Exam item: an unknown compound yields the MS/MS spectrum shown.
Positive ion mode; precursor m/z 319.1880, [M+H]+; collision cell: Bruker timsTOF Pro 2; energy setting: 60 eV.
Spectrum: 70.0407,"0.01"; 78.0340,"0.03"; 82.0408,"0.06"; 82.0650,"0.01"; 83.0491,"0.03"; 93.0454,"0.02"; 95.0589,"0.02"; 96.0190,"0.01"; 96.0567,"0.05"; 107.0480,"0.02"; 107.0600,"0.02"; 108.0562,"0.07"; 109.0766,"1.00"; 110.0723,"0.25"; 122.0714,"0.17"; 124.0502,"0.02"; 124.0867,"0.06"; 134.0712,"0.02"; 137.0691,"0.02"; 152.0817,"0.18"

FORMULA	C15H22N6O2
SMILES	Cc1c(CC(=O)N(C)CC2OCCC2c2ncn[nH]2)cnn1C
